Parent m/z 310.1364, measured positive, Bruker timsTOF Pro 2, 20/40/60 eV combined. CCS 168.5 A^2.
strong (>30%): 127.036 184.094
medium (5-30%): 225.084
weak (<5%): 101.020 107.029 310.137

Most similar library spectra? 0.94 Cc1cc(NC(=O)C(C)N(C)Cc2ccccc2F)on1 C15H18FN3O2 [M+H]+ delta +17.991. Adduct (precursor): [M+H]+. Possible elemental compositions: C15H17F2N3O2 (+0.8 ppm), C15H20FN3OS (-6.4 ppm), C17H24ClNS (-8.7 ppm), C11H13F2N9 (+9.5 ppm); 31 CHNOPSFCl formulas within 10 ppm. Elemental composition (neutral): C15H17F2N3O2. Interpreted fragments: 225.084 C11H11F2N2O+; 184.094 C10H12F2N+; 127.036 C7H5F2+; 107.029 C7H4F+. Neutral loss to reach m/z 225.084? C4H7NO. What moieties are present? amide; tertiary amine; benzene ring; aryl fluoride. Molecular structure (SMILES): Cc1cc(NC(=O)C(C)N(C)Cc2ccc(F)cc2F)on1.
